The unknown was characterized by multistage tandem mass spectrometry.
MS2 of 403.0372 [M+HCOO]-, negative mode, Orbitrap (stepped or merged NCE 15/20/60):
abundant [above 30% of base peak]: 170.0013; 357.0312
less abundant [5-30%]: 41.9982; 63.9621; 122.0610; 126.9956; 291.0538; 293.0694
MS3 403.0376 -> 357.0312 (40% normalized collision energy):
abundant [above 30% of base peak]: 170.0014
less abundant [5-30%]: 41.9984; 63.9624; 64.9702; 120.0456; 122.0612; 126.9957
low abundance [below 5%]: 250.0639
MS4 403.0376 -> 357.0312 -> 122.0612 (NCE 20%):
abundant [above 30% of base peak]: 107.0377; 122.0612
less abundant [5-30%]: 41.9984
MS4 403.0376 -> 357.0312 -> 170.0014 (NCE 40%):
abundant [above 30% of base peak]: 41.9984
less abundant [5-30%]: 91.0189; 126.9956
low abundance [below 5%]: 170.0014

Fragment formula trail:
C15H16ClN2O7S- -(CH2O2)-> C14H14ClN2O5S- -(C7H6ClNO4S)-> C7H8NO-
C15H16ClN2O7S- -(CH2O2)-> C14H14ClN2O5S- -(C7H9NO3S)-> C7H5ClNO2-
FORMULA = C14H15ClN2O5S
SMILES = NC(=O)C1CCS(=O)(=O)C12CN(C(=O)c1ccc(Cl)c(O)c1)C2
